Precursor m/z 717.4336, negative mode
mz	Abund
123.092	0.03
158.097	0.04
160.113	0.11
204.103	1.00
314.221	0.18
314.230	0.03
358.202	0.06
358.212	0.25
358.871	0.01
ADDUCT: [2M-H]-
FORMULA: C20H29N3O3
GROUPS: carboxylic acid; tertiary amine; urea; benzene ring; piperidine; pyrrolidine
SMILES: CN1CCCC1CCNC(=O)N1CCC(c2ccccc2C(=O)O)CC1
INSTRUMENT: Bruker timsTOF Pro 2
COLLISION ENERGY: 60 eV
CCS: 267.6
